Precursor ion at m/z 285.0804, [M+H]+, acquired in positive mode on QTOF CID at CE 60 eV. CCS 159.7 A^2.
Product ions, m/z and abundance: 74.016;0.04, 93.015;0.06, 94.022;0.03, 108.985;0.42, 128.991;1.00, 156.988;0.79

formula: C13H14ClFN2O2
name: (3S,4S)-1-(4-chloro-2-fluorobenzoyl)-4-methylpyrrolidine-3-carboxamide
smiles: c1cc(Cl)cc(F)c1C(=O)N1CC(C)C(C(N)=O)C1
